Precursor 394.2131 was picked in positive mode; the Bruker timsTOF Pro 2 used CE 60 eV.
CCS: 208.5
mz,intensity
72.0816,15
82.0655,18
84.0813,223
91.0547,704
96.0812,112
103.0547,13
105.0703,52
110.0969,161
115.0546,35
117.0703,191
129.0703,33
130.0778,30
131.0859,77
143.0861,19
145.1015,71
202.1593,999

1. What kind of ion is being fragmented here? [M+H]+
2. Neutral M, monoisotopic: 393.2052
3. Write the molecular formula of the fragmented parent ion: C23H28N3O3+
4. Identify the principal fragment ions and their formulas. 202.1593 C14H20N+, 91.0547 C7H7+, 84.0813 C5H10N+
5. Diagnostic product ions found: 91.0547 = benzyl/tropylium; 84.0813 = tetrahydropyridinium (piperidine type)
6. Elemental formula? C23H27N3O3
7. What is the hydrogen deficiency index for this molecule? 12
8. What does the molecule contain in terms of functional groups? amide, lactam, tertiary amine, benzene ring, piperidine
9. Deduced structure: CC(C(=O)Nc1cccc2c1OCC(=O)N2)N1CCC(Cc2ccccc2)CC1
10. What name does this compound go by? 2-(4-benzylpiperidin-1-yl)-N-(3-oxo-3,4-dihydro-2H-1,4-benzoxazin-8-yl)propanamide
